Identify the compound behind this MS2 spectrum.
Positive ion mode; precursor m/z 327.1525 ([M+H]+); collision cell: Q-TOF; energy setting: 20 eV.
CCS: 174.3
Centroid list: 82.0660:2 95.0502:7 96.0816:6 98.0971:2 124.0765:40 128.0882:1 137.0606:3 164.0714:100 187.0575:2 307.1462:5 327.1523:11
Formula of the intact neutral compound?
C16H20F2N2O3
Give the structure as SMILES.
C=C1CCN(C(=O)NCc2cc(OC)ccc2OC(F)F)CC1
